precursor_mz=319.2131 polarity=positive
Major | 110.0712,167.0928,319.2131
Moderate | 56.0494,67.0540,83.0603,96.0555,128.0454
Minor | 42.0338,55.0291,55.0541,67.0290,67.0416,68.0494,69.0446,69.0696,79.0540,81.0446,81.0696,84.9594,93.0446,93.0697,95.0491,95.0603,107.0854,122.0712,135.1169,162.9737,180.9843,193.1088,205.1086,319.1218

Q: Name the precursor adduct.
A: [M+H]+
Q: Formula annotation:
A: C17H26N4O2
Q: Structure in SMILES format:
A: CN1CCn2nc(NC(=O)CCC3CCCCCC3)cc2C1=O
Q: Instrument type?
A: Orbitrap ID-X, MSn scans merged into one pseudo-MS2
Q: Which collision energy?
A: NCE 20/40/45/60 merged
